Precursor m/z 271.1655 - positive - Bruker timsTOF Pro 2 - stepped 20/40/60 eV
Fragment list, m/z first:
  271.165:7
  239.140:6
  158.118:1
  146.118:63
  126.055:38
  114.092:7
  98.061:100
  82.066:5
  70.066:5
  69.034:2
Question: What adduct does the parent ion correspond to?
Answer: [M+H]+
Question: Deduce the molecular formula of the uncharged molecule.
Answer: C13H22N2O4
Question: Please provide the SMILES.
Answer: C1CCN(CC(=O)N2CC(OC)CC2COC)C1=O
Question: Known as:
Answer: 1-{2-[(2S,4R)-4-methoxy-2-(methoxymethyl)pyrrolidin-1-yl]-2-oxoethyl}pyrrolidin-2-one
